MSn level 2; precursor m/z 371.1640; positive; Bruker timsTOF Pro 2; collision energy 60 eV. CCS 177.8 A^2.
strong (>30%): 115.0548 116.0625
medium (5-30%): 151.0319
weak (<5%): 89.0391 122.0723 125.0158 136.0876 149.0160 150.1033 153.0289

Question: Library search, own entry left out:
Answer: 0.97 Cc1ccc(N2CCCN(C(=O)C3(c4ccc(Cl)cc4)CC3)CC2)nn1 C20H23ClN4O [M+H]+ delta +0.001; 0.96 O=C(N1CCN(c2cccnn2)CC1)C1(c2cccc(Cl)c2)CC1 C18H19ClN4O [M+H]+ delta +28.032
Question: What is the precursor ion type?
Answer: [M+H]+
Question: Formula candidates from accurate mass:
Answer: C20H23ClN4O (+1.8 ppm), C10H23F5N6OS (-1.9 ppm), C10H21ClF2N10O (+2.9 ppm), C10H18F4N10O (-9.2 ppm); 84 CHNOPSFCl formulas within 10 ppm
Question: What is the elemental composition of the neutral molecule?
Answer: C20H23ClN4O
Question: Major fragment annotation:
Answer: 151.0319 C9H8Cl+; 149.0160 C9H6Cl+; 116.0625 C9H8+; 115.0548 C9H7+
Question: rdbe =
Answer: 11
Question: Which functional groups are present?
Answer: amide; benzene ring; aryl chloride
Question: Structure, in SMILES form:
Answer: Cc1ccc(N2CCCN(C(=O)C3(c4cccc(Cl)c4)CC3)CC2)nn1
